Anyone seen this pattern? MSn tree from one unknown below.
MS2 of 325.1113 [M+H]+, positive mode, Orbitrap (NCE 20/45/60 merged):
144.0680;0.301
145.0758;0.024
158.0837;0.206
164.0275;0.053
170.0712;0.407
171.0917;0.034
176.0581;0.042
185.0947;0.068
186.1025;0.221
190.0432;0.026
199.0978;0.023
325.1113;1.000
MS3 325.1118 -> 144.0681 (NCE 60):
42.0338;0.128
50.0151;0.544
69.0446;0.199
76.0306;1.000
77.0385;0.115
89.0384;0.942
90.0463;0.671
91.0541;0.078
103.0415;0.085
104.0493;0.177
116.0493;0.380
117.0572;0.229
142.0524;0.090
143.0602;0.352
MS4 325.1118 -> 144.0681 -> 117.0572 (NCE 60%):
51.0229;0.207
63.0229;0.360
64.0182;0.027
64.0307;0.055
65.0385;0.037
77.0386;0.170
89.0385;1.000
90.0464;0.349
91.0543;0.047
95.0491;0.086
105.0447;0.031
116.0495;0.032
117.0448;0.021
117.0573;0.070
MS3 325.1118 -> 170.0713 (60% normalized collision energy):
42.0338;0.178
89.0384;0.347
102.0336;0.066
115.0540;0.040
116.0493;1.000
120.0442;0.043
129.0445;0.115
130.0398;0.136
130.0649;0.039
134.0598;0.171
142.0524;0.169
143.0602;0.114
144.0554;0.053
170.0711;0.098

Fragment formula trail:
C17H17N4OS+ -(C8H9N2OS)-> C9H8N2+ -(CHN)-> C8H7N+
C17H17N4OS+ -(C7H9NOS)-> C10H8N3+
{"formula": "C17H16N4OS", "smiles": "CC(=NNC(=O)Cc1cccs1)c1ccc(-n2ccnc2)cc1"}
